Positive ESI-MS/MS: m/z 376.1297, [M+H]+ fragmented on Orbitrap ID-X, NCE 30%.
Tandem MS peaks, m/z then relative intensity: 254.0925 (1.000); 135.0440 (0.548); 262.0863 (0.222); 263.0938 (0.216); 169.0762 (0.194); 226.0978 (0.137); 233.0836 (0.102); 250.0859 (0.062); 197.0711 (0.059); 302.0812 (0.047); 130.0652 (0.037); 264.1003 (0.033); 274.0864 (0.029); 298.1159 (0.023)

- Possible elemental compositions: C14H31ClNO2PS2 (+0.5 ppm), C13H19ClFN7O3 (+0.6 ppm), C21H17N3O4 (+1.4 ppm), C9H20F3N9S2 (-2.9 ppm), C19H22FN3S2 (-4.0 ppm); 53 CHNOPSFCl formulas within 5 ppm
- Suggest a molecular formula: C21H17N3O4
- Which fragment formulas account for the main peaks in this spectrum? 263.0938 C17H13NO2+; 262.0863 C17H12NO2+; 254.0925 C14H12N3O2+; 169.0762 C11H9N2+; 135.0440 C8H7O2+
- Structural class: Organoheterocyclic compounds > Indoles and derivatives > Pyridoindoles
- Identify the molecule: Nortadalafil
- Write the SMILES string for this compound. O=C1NCC(=O)N2C1Cc1c([nH]c3ccccc13)C2c1ccc2c(c1)OCO2
